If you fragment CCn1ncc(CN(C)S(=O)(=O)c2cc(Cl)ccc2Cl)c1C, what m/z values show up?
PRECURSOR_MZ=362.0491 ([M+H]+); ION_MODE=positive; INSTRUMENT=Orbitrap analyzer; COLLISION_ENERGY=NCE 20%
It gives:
Mass	Height	label
105.0333	3
123.0915	7	C7H11N2+
124.0993	4	C7H12N2+
208.9226	4	C6H3Cl2O2S+
241.1081	6
251.9644	44	C8H8Cl2NO2S+
269.1032	3
362.0485	100	C14H18Cl2N3O2S+
